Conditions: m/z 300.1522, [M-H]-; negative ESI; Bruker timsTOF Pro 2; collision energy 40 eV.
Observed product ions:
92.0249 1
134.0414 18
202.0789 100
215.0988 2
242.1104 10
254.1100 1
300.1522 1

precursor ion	C17H19FN3O-
formula	C17H20FN3O
groups	alcohol, aniline nitrogen, benzene ring, pyrimidine, aryl fluoride
smiles	OCC1CCCC1Nc1ccnc(Cc2ccc(F)cc2)n1
